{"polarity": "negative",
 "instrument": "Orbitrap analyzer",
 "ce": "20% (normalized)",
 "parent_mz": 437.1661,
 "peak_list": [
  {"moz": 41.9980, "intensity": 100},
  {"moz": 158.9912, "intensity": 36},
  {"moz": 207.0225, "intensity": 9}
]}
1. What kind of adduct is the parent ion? [M-H]-
2. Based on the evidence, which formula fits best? C20H27FN4O4S
3. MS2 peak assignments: 207.0225 C9H7N2O2S-; 41.9980 CNO-
4. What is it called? 3-[2-(4-FLUOROBENZENESULFONYL)ETHYL]-N-[3-(3-METHYLPIPERIDIN-1-YL)PROPYL]-1,2,4-OXADIAZOLE-5-CARBOXAMIDE
5. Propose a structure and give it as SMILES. CC1CCCN(CCCNC(=O)c2nc(CCS(=O)(=O)c3ccc(F)cc3)no2)C1
